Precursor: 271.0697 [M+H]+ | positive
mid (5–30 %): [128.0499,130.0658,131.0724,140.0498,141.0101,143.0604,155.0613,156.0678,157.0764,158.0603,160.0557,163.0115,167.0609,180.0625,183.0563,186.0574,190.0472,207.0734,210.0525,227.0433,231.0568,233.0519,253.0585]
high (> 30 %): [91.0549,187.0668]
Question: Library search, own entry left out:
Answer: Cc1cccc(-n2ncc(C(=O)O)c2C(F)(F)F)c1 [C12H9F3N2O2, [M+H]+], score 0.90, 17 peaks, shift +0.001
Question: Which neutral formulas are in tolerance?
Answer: C7H15FN4O2S2 (+1.4 ppm), C7H15N2O7P (+2.7 ppm), C12H9F3N2O2 (+3.0 ppm), C10H14F3O3P (-3.1 ppm), C11H14ClF3O2 (-3.8 ppm); 32 CHNOPSFCl formulas within 10 ppm
Question: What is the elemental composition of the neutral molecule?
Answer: C12H9F3N2O2
Question: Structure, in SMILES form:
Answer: c1cc(C)ccc1-n1ncc(C(=O)O)c1C(F)(F)F
Question: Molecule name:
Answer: 1-(4-methylphenyl)-5-(trifluoromethyl)-1H-pyrazole-4-carboxylic acid
Question: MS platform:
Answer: Bruker timsTOF Pro 2
Question: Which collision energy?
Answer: 40 eV
Question: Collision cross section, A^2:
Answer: 152.3
